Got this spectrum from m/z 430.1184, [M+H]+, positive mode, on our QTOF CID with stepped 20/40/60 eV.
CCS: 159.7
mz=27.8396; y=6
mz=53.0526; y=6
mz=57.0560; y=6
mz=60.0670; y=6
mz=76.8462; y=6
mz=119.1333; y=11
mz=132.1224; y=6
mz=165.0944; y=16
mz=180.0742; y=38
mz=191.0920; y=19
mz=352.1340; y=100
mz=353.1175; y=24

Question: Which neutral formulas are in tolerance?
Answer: C19H19N5O5S (+1.0 ppm), C24H16FN3O4 (-3.2 ppm), C18H24ClN3O5S (-3.3 ppm), C14H23Cl2F2N7S (+7.1 ppm), C15H23Cl2F2N5O3 (-8.1 ppm); 236 CHNOPSFCl formulas within 10 ppm
Question: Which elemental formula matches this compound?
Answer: C19H19N5O5S
Question: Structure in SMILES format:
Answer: c12nc(C(=O)NCCc3ccc(OC)c(OC)c3)nn1-c1ccccc1S(=O)(=O)N2
